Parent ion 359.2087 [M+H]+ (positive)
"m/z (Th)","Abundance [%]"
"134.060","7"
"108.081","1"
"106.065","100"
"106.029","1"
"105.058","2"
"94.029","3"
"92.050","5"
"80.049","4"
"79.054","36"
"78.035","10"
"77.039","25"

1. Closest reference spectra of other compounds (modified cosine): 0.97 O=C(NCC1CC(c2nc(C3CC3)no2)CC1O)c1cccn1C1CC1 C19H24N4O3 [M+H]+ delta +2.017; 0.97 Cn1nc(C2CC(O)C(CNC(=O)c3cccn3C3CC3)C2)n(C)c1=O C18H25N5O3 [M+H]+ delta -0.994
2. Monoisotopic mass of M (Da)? 358.2005
3. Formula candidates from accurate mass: C18H31ClN2O3 (-2.5 ppm), C19H26N4O3 (+2.6 ppm), C13H27N8O2P (+5.5 ppm), C19H29ClF2N2 (+7.5 ppm), C24H26N2O (-8.6 ppm); 43 CHNOPSFCl formulas within 10 ppm
4. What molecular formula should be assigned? C19H26N4O3
5. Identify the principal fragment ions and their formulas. 134.060 C8H8NO+, 106.065 C7H8N+, 92.050 C6H6N+, 80.049 C5H6N+, 79.054 C6H7+, 78.035 C5H4N+, 77.039 C6H5+
6. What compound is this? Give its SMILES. CC(C)c1noc(C(NC(=O)c2cccn2C2CC2)C2CCOCC2)n1
7. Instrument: Bruker timsTOF Pro 2
8. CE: 60 eV
9. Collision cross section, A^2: 187.3
